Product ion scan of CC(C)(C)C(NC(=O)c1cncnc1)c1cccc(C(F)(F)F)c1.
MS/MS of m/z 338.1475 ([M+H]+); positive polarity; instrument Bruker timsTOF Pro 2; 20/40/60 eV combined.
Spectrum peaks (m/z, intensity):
Tall (30-100%):
318.1416 [C17H18F2N3O+], 338.1484 [C17H19F3N3O+]
Medium (5-30%):
79.0294 [C4H3N2+], 80.0370 [C4H4N2+], 81.0449 [C4H5N2+], 97.0401, 107.0242 [C5H3N2O+], 109.0410 [C5H5N2O+], 124.0509 [C5H6N3O+], 133.0453, 154.0474, 159.0420 [C8H6F3+], 173.0576, 174.0531 [C8H7F3N+], 195.0972 [C12H13F2+], 230.1157 [C12H15F3N+]
CCS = 184.7
